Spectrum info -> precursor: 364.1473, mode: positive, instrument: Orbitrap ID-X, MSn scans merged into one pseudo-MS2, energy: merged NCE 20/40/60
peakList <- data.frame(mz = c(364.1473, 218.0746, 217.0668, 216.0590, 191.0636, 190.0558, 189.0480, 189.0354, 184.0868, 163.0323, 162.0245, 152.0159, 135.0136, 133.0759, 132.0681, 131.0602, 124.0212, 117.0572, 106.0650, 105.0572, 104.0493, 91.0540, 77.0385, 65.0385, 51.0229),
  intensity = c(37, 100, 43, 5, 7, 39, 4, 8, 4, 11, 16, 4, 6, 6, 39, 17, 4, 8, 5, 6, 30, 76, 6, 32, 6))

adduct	[M+H]+
neutral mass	363.1405
precursor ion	C21H22N3OS+
fragments	218.0746 C11H12N3S+; 190.0558 C10H10N2S+; 189.0354 C9H7N3S+; 117.0572 C8H7N+; 105.0572 C7H7N+; 104.0493 C7H6N+; 91.0540 C7H7+; 77.0385 C6H5+
diagnostic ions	91.0540 = benzyl/tropylium, 77.0385 = phenyl
formula	C21H21N3OS
rdbe	13
groups	amide, thioether, benzene ring, imidazole
smiles	CCC(C(=O)Nc1cccc(-c2cn3c(n2)SCC3)c1)c1ccccc1
